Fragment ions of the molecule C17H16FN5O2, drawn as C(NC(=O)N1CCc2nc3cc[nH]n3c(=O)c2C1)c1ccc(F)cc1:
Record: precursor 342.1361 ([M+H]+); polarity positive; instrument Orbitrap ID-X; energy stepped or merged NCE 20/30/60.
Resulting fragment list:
**intense (30-100%)** 109.045 [C7H6F+] 342.136 [C17H17FN5O2+]
**moderate (5-30%)** 162.066 [C8H8N3O+] 174.066 [C9H8N3O+] 189.077 [C9H9N4O+] 191.093 [C9H11N4O+] 217.072 [C10H9N4O2+] 232.083 [C10H10N5O2+]
**faint (0-5%)** 80.049 120.055 [C6H6N3+] 146.071 [C8H8N3+]
